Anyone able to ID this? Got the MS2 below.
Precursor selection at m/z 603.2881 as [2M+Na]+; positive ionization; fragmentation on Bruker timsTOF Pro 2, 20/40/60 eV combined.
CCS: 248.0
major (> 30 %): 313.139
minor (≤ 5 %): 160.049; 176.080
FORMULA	C13H18N6O2
SMILES	Cc1noc(C2CCN(C(=O)Nc3cc(C)n(C)n3)C2)n1
